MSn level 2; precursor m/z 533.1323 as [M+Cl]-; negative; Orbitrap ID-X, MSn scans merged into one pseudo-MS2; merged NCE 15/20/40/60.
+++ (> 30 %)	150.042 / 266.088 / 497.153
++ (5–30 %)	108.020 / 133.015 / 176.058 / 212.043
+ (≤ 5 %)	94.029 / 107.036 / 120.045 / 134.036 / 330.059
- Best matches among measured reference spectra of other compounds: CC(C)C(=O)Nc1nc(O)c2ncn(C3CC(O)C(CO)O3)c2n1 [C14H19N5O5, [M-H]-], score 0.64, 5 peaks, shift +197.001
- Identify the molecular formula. C24H21F3N6O3
- Moieties: amide, pyridine, pyrazole, trifluoromethyl
- Inferred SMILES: CCOCCn1cc(C(=O)Nc2ccc(-n3nc(-c4cccnc4)cc3C(F)(F)F)cn2)ccc1=O
